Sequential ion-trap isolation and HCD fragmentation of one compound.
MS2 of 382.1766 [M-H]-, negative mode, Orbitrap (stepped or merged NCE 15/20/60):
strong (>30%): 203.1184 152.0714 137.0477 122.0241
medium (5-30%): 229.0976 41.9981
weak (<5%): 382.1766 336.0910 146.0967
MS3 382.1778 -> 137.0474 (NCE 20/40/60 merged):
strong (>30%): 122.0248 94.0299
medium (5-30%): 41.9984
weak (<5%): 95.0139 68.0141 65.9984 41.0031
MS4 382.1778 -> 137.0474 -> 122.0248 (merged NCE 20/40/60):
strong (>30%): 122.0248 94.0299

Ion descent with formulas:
C21H24N3O4- -(C14H17N2O2)-> C7H7NO2- -(CH3)-> C6H4NO2-
Molecular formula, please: C21H25N3O4. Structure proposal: COc1ccc(NC(=O)NCC2CC(=O)N(c3ccc(C)cc3)C2)cc1OC.
